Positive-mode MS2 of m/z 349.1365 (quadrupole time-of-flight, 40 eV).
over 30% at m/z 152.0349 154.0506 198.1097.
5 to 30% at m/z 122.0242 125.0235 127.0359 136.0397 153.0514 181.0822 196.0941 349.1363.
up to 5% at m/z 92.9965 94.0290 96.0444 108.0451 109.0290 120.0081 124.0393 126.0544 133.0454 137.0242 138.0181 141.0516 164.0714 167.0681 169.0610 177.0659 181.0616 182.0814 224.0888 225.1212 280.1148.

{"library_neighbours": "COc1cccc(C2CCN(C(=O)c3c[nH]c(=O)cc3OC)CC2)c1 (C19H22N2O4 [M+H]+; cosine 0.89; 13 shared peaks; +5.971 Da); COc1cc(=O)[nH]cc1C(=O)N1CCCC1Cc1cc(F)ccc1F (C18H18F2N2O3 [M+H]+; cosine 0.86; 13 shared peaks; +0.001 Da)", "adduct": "[M+H]+", "candidate_formulas": "C18H18F2N2O3 (+1.9 ppm), C15H25ClN2O3S (+5.1 ppm), C15H22F2N2O3S (-7.7 ppm), C24H16N2O (+8.5 ppm), C8H22ClFN8O2S (+9.6 ppm); 84 CHNOPSFCl formulas within 10 ppm", "formula": "C18H18F2N2O3", "precursor_ion": "C18H19F2N2O3+", "fragments": "198.1097 C11H14F2N+; 154.0506 C7H8NO3+; 152.0349 C7H6NO3+", "groups": "amide; methoxy; benzene ring; pyridine; piperidine; aryl fluoride", "smiles": "c1[nH]c(=O)cc(OC)c1C(=O)N1CCC(c2c(F)cccc2F)CC1"}
